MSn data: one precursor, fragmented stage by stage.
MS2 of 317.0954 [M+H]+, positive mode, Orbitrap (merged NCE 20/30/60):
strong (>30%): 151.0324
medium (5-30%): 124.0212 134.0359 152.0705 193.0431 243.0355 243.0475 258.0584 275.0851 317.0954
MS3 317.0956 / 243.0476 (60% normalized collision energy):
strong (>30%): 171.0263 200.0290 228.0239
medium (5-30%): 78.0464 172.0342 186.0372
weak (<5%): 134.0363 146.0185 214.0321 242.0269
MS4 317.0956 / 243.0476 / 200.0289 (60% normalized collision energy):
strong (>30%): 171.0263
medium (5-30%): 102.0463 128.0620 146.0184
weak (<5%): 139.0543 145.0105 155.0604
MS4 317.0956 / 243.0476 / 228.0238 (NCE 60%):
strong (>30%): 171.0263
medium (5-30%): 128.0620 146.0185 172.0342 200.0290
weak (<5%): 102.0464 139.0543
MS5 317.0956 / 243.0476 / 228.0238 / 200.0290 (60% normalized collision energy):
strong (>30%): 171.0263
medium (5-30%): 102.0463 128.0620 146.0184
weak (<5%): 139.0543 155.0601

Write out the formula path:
C16H17N2O3S+, minus C2H6N2O gives C14H11O2S+, minus C2H3O gives C12H8OS+
C16H17N2O3S+, minus C2H6N2O gives C14H11O2S+, minus CH3 gives C13H8O2S+, minus CO gives C12H8OS+
Q: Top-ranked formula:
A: C16H16N2O3S
Q: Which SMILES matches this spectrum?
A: COc1ccc(C2CC(c3ccsc3)=NN2C(C)=O)cc1O
